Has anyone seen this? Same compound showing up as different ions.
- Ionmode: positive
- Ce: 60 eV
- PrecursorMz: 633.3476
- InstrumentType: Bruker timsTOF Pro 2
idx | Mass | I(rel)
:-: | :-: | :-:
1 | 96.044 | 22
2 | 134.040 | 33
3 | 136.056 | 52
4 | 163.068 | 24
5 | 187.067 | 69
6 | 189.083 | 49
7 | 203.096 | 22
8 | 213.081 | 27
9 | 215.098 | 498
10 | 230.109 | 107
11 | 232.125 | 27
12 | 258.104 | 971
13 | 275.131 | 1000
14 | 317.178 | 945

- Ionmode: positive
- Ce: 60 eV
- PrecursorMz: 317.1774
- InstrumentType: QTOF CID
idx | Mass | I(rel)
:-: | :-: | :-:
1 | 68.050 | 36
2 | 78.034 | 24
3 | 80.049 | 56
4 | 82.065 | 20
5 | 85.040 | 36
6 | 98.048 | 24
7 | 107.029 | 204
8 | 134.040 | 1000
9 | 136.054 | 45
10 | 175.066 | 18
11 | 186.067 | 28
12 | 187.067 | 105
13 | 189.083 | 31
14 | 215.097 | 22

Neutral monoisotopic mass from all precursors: 316.1702 from 633.3476 as [2M+H]+, 316.1701 from 317.1774 as [M+H]+.
{"formula": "C17H21FN4O", "fragments": "from the [2M+H]+ precursor, 317.178 C17H22FN4O+; 275.131 C14H16FN4O+; 258.104 C14H13FN3O+; 215.098 C13H12FN2+; 136.056 C8H7FN+", "smiles": "CC(C)N1C(=O)NC2CN(Cc3cc(F)ccc3C#N)CCC21"}
